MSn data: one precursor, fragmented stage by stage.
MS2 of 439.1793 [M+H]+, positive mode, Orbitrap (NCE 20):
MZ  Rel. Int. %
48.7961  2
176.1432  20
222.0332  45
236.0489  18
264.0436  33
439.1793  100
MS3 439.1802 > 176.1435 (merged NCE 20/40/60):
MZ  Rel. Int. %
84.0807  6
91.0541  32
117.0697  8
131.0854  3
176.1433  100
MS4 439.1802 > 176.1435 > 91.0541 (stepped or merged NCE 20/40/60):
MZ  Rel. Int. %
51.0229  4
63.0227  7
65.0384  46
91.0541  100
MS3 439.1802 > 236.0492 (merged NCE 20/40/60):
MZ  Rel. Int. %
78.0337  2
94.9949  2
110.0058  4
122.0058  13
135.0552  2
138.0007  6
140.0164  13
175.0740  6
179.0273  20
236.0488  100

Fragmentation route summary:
C23H27N4O3S+ -(C11H9N3O3S)-> C12H18N+ -(C5H11N)-> C7H7+
Q: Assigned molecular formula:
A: C23H26N4O3S
Q: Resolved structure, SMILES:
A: O=c1c2c(SCC(=O)N3CCC(Cc4ccccc4)CC3)ccnc2n(C)c(=O)n1C
